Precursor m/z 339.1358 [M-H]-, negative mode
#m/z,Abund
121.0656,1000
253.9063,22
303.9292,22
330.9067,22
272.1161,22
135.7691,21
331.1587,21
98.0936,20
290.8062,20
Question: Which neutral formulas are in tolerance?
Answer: C19H20N2O4 (+2.3 ppm), C11H21F5N2O4 (+2.7 ppm), C17H25FN2S2 (-3.7 ppm), C19H20F4O (-5.7 ppm), C14H29ClN2OS2 (+6.2 ppm); 62 CHNOPSFCl formulas within 10 ppm
Question: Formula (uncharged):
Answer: C19H20N2O4
Question: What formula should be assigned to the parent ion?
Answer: C19H19N2O4-
Question: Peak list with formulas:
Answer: 121.0656 C8H9O-
Question: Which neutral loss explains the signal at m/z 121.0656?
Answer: C11H10N2O3
Question: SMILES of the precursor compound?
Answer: C(COc1cccc(C)c1C)C(=O)Nc1ccc2c(c1)oc(=O)n2C
Question: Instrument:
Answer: Bruker timsTOF Pro 2
Question: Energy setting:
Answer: 20 eV
Question: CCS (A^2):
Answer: 201.0
